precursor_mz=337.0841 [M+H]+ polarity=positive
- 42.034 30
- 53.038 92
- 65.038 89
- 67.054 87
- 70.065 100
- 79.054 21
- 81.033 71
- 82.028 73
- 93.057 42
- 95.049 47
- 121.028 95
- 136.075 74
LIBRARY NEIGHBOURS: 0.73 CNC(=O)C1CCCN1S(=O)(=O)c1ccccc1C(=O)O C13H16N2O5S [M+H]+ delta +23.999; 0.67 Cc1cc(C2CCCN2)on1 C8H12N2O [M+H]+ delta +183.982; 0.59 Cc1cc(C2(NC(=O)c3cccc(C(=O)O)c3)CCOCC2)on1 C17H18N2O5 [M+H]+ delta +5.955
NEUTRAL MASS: 336.0780
FORMULA: C15H16N2O5S
SMILES: Cc1cc(C2CCCN2S(=O)(=O)c2ccccc2C(=O)O)on1
INSTRUMENT: Orbitrap ID-X
COLLISION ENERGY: NCE 60%
